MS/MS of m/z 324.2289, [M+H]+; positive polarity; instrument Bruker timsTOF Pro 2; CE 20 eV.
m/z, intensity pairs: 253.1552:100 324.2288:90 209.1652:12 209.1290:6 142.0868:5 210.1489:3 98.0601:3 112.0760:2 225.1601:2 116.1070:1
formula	C17H29N3O3
smiles	CCC1CN(C(=O)C2CCN(C(=O)N3CCCC3)CC2)CC1O
